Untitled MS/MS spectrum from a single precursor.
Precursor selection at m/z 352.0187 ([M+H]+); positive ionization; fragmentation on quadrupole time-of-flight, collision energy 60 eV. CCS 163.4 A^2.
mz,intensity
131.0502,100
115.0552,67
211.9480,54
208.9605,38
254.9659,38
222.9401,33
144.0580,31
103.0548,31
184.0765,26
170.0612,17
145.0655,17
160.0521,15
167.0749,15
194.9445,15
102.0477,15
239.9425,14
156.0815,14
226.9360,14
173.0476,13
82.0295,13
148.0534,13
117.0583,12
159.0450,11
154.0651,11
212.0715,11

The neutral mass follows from [M+H]+ as 352.0187 - 1.0073 = 351.0114 Da.
Allowing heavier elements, C15H14BrNO4 fits at +2.3 ppm (RDBE 9).
Annotated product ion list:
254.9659 C10H8BrO3+, loss of C5H7NO
222.9401 C9H4BrO2+, loss of C6H11NO2
211.9480 C8H5BrO2+, loss of C7H10NO2
208.9605 C9H6BrO+, loss of C6H9NO3
144.0580 C10H8O+, loss of C5H7BrNO3
Best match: methyl 4-bromo-3-[(1,2-oxazol-3-yl)methoxy]-2-(prop-2-en-1-yl)benzoate (C15H14BrNO4), SMILES C=CCc1c(C(=O)OC)ccc(Br)c1OCc1ccon1
